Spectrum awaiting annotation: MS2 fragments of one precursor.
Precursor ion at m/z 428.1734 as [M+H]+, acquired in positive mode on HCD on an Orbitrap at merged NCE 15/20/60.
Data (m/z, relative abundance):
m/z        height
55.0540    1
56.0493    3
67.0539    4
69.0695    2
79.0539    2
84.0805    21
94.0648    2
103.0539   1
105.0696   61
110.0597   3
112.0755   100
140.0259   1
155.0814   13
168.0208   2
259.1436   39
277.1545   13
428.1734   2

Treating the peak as [M+H]+ leaves a neutral of 428.1734 - 1.0073 = 427.1661 Da.
Considering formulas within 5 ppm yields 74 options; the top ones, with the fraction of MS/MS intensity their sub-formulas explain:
C22H26N3O4P +0.1 ppm, 100%
C23H26ClN3O3 -0.3 ppm, 100%
C21H22FN5O4 +1.3 ppm, 100%
C18H23F2N5O5 -1.4 ppm, 100%
Both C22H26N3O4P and C23H26ClN3O3 rationalize the MS/MS pattern to the same extent, and the correct formula is C23H26ClN3O3 (-0.3 ppm, RDBE 12).
Fragments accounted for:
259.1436 C15H19N2O2+, loss of C8H8ClNO
155.0814 C7H11N2O2+, loss of C16H16ClNO
112.0755 C6H10NO+, loss of C17H17ClN2O2
105.0696 C8H9+, loss of C15H18ClN3O3
84.0805 C5H10N+, loss of C18H17ClN2O3; tetrahydropyridinium (piperidine type)
67.0539 C5H7+, loss of C18H20ClN3O3
56.0493 C3H6N+, loss of C20H21ClN2O3
Bond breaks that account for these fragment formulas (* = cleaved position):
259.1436 *C(=O)N1CCC(C(=O)NC(C)c2ccccc2)CC1
155.0814 *NC(=O)C1CCN(C(*)=O)CC1
105.0696 *C(C)c1ccccc1
84.0805 *C1CCN(*)CC1
Which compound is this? 1-(6-CHLORO-3,4-DIHYDRO-2H-1,4-BENZOXAZINE-4-CARBONYL)-N-(1-PHENYLETHYL)PIPERIDINE-4-CARBOXAMIDE, C23H26ClN3O3, SMILES CC(NC(=O)C1CCN(C(=O)N2CCOc3ccc(Cl)cc32)CC1)c1ccccc1.
Chemical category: Organoheterocyclic compounds > Benzoxazines
